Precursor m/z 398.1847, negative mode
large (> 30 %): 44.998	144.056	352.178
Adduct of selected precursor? [M+HCOO]-. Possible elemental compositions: C11H28ClN9S (-3.4 ppm), C19H23N5O2 (+3.7 ppm), C11H24F5N5O2 (+4.2 ppm); 16 CHNOPSFCl formulas within 5 ppm. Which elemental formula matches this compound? C19H23N5O2. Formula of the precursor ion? C20H24N5O4-. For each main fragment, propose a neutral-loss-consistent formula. 352.178 C19H22N5O2-; 144.056 C8H6N3-. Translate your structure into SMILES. O=C(NC1CCN(C2CCCCC2)C1=O)c1ccnc(-c2ncc[nH]2)c1. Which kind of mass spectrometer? Orbitrap ID-X. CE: merged NCE 15/20/60.
